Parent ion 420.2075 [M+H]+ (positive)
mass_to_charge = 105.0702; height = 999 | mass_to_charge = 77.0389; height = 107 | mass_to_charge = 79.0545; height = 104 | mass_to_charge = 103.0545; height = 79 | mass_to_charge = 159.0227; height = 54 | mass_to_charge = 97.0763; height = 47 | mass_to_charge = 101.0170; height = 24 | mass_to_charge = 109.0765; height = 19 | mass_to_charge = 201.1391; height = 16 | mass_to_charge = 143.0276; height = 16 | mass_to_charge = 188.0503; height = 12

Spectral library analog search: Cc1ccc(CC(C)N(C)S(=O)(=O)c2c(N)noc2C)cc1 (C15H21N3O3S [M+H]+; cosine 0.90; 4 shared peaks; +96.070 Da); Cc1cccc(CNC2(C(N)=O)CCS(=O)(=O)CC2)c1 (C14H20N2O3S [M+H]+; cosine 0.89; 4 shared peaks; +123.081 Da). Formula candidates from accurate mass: C17H27F6N3O2 (-1.2 ppm), C18H31F5NO2P (-2.5 ppm), C20H29N5O3S (+2.7 ppm), C18H34ClF3NO2P (+8.2 ppm); 107 CHNOPSFCl formulas within 10 ppm. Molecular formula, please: C20H29N5O3S. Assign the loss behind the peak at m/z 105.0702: C12H21N5O3S. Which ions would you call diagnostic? 77.0389 = phenyl. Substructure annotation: amide; tertiary amine; sulfonamide; benzene ring; imidazole. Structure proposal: Cc1ccc(CN2CCCN(C(=O)CNS(=O)(=O)c3cn(C)c(C)n3)CC2)cc1. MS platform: Bruker timsTOF Pro 2. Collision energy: 60 eV. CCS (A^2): 197.0.
